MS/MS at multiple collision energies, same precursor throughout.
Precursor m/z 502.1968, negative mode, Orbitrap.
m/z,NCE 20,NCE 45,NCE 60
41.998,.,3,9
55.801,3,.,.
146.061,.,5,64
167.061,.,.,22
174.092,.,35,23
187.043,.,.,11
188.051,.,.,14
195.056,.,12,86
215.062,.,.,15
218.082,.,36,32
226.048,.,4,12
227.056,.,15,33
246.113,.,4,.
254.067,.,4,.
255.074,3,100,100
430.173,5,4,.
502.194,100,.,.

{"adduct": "[M-H]-", "fragments": "218.082 C12H12NO3-, 215.062 C12H8FN2O-, 174.092 C11H12NO-, 167.061 C11H7N2-, 146.061 C9H8NO-", "formula": "C26H28F3N3O4", "smiles": "CCCC(Oc1cc(C)c(-n2cc(C(F)(F)F)cn2)c(C)c1)c1ccc(C(=O)NCCC(=O)O)cc1", "name": "glucagon receptor antagonists-4"}
